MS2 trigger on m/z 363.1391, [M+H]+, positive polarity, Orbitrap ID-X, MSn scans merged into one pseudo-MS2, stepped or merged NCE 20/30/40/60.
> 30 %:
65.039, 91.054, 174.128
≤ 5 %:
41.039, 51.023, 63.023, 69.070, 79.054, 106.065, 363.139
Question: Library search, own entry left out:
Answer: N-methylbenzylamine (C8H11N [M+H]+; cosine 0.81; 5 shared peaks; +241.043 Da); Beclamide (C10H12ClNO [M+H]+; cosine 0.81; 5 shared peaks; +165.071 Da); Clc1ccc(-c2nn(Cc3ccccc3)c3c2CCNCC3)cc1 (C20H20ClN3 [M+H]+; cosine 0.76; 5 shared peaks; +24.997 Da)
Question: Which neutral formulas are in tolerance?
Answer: C20H24Cl2N2 (+0.5 ppm), C15H23FN2O5S (+1.8 ppm), C13H28FO6PS (-2.8 ppm), C12H22ClF3N4O3 (-3.9 ppm); 50 CHNOPSFCl formulas within 5 ppm
Question: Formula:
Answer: C20H24Cl2N2
Question: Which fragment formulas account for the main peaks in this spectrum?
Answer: 174.128 C12H16N+; 91.054 C7H7+; 65.039 C5H5+; 63.023 C5H3+; 51.023 C4H3+
Question: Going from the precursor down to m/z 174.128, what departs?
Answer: C8H9Cl2N
Question: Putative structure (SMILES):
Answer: Clc1ccc(CCNC2CCN(Cc3ccccc3)CC2)c(Cl)c1
Question: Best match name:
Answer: NAE-IN-M22
